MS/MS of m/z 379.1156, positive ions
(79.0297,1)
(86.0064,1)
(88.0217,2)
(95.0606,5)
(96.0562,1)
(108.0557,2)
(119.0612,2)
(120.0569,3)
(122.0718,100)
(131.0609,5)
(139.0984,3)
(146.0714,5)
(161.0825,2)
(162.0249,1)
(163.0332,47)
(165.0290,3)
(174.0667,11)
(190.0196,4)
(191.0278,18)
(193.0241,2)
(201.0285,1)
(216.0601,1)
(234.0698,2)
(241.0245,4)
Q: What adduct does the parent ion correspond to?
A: [M+H]+
Q: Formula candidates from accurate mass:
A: C16H16F2N6OS (+2.3 ppm), C16H11FN10O (-4.8 ppm), C11H19FN8O2S2 (+7.1 ppm), C13H12F2N10O2 (-7.8 ppm); 146 CHNOPSFCl formulas within 10 ppm
Q: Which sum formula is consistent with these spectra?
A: C16H16F2N6OS
Q: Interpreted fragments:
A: 191.0278 C9H7N2OS+; 174.0667 C9H8N3O+; 146.0714 C8H8N3+; 131.0609 C8H7N2+; 122.0718 C6H8N3+
Q: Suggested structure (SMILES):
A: O=C(Cn1c(SC(F)F)nc2ccccc21)NCCNc1cnccn1
Q: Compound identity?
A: 2-{2-[(difluoromethyl)sulfanyl]-1H-1,3-benzodiazol-1-yl}-N-{2-[(pyrazin-2-yl)amino]ethyl}acetamide
Q: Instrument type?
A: Bruker timsTOF Pro 2
Q: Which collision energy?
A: 40 eV
Q: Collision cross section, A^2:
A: 182.1
